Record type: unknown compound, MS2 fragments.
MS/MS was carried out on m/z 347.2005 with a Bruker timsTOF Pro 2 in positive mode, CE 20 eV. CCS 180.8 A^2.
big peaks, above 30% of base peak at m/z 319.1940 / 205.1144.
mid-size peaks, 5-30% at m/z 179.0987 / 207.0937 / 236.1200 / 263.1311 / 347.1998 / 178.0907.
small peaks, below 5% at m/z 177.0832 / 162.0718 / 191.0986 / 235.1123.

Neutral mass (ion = [M+H]+): 347.2005 - 1.0073 = 346.1932 Da.
Candidates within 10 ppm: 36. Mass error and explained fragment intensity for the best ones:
C16H30N2O4S +1.7 ppm, 84%
C9H25ClF2N10 +3.5 ppm, 61%
C17H23FN6O +4.3 ppm, 99%
C9H27FN8O3S +6.2 ppm, 87%
C9H22F4N10 -9.5 ppm, 47%
The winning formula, C17H23FN6O, shows a +4.3 ppm deviation and RDBE 9.
Main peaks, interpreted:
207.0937 C11H12FN2O+, loss of C6H12N4
205.1144 C12H14FN2+, loss of C5H10N4O
179.0987 C10H12FN2+, loss of C7H12N4O
178.0907 C10H11FN2+, loss of C7H13N4O
177.0832 C10H10FN2+, loss of C7H14N4O
Everything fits 2-(5-tert-butyl-1H-1,2,3,4-tetrazol-1-yl)-1-[4-(2-fluorophenyl)piperazin-1-yl]ethan-1-one, C17H23FN6O, SMILES CC(C)(C)c1nnnn1CC(=O)N1CCN(c2ccccc2F)CC1.
